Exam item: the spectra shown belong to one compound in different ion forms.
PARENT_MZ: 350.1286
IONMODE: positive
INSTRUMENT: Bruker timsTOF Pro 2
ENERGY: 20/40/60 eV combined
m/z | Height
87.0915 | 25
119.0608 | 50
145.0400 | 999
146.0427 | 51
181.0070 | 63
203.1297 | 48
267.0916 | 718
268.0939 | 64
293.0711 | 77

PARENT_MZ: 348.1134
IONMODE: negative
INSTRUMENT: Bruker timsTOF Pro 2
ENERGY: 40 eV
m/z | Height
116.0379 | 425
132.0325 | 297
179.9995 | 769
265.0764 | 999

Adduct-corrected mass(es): 349.1213 from 350.1286 as [M+H]+; 349.1207 from 348.1134 as [M-H]-.
Formula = C15H19N5O3S
Fragments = from the [M+H]+ precursor, 293.0711 C12H13N4O3S+, 267.0916 C11H15N4O2S+, 181.0070 C7H5N2O2S+, 119.0608 C7H7N2+
Name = N-cyclopropyl-4-{1H-pyrrolo[2,3-b]pyridine-3-sulfonyl}piperazine-1-carboxamide
Smiles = O=C(NC1CC1)N1CCN(S(=O)(=O)c2c[nH]c3ncccc23)CC1
